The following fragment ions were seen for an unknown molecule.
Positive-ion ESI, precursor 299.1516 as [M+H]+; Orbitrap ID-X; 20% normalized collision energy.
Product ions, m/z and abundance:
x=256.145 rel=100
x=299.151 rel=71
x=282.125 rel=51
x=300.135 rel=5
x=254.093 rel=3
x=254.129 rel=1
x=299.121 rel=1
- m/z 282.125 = C16H16N3O2+
- Determine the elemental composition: C16H18N4O2
- rdbe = 10
- Resolved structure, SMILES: COCc1cncc(-c2cnc3c(c2)CCCN3C(N)=O)c1
